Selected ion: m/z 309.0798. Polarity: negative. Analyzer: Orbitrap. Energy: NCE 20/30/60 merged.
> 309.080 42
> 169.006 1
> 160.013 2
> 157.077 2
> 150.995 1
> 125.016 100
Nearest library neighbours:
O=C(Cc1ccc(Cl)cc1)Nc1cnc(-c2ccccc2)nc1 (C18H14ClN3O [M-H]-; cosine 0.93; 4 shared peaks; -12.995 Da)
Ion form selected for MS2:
[M-H]-
Formulas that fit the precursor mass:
C10H16ClF5N2O (-0.2 ppm), C18H15ClN2O (-0.7 ppm), C6H17F3N6OS2 (+4.3 ppm); 28 CHNOPSFCl formulas within 5 ppm
Which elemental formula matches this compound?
C18H15ClN2O
Which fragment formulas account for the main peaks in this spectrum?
125.016 C7H6Cl-
Degrees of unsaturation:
12
Best-matching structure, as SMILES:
Cc1ccc2c(NC(=O)Cc3ccc(Cl)cc3)cccc2n1
